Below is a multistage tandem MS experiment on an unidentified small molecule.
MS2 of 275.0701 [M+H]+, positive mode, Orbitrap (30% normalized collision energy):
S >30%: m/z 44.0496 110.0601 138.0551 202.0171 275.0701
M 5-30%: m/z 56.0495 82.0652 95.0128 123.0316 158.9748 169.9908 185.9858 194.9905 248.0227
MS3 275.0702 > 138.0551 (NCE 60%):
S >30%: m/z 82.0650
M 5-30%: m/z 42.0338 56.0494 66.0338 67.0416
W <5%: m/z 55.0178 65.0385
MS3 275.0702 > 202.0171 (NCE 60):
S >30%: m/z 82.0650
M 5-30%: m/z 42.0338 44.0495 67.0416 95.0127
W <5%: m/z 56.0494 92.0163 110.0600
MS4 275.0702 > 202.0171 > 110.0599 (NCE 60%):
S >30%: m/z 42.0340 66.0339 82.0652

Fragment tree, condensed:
C10H15N2O5S+ -(C3H7NO3S)-> C7H8NO2+
C10H15N2O5S+ -(C3H7NO)-> C7H8NO4S+ -(CO3S)-> C6H8NO+
Question: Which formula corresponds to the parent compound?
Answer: C10H14N2O5S
Question: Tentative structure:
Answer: CN(C)S(=O)(=O)c1ccc(C(=O)N2CC(O)C2)o1
